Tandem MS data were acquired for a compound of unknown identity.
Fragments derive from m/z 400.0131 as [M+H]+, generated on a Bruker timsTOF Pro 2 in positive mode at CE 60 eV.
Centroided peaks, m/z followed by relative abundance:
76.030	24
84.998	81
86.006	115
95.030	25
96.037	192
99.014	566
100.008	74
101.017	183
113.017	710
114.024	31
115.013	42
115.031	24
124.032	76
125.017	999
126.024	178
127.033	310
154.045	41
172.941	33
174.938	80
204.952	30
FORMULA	C15H15BrFN3O2S
SMILES	O=C(COc1ccc(Br)cc1F)N1CCN(c2nccs2)CC1
NAME	2-(4-bromo-2-fluorophenoxy)-1-[4-(1,3-thiazol-2-yl)piperazin-1-yl]ethan-1-one
